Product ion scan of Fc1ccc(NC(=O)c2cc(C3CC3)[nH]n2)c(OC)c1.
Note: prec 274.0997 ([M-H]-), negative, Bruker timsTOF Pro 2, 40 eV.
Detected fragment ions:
strong (>30%): 125.0285 [C6H4FNO-]
medium (5-30%): 107.0616 [C6H7N2-] 152.0156 [C7H3FNO2-] 173.0398 222.0671 [C13H8N3O-] 242.0741 [C13H9FN3O-] 258.0679 [C13H9FN3O2-]
weak (<5%): 120.0245 [C7H3FN-] 148.0442 175.0307 176.0380 215.0649 [C12H8FN2O-]
